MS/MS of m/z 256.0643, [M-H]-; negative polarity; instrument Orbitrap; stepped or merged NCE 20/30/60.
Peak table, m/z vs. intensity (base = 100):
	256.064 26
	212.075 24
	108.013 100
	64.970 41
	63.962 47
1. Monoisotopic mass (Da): 257.0722
2. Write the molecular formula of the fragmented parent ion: C11H14NO4S-
3. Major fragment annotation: 212.075 C10H14NO2S-, 108.013 C2H6NO2S-, 64.970 HO2S-, 63.962 O2S-
4. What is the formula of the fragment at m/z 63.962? O2S-
5. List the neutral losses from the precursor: CO2 (carbon dioxide) to 212.075
6. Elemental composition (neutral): C11H15NO4S
7. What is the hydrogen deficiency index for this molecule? 5
8. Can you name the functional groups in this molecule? carboxylic acid; sulfonamide; benzene ring
9. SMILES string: Cc1cc(C(=O)O)cc(S(=O)(=O)N(C)C)c1C
